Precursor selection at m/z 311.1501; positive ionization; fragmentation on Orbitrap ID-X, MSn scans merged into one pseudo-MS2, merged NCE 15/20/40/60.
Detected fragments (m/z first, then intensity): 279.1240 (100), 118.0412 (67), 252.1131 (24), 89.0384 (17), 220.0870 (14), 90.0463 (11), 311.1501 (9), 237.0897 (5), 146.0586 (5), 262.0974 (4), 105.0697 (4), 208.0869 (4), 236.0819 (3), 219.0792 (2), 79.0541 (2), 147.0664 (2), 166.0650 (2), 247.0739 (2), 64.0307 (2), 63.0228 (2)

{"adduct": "[M+H]+", "neutral_losses": "CH4O (methanol) to 279.1240", "formula": "C17H18N4O2", "smiles": "COc1ccccc1C(CNc1ncnc2cnccc12)OC", "name": "N-[2-Methoxy-2-(2-methoxyphenyl)ethyl]pyrido[3,4-d]pyrimidin-4-amine"}
